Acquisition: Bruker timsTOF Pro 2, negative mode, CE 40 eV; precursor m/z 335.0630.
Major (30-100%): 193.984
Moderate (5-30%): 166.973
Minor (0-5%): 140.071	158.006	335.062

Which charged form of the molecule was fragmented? [M-H]-. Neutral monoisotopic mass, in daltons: 336.0699. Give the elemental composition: C16H17ClN2O2S. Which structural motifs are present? carboxylic acid, tertiary amine, benzene ring, piperidine, thiazole, aryl chloride. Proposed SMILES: O=C(O)C1CCN(Cc2nc(-c3cccc(Cl)c3)cs2)CC1.
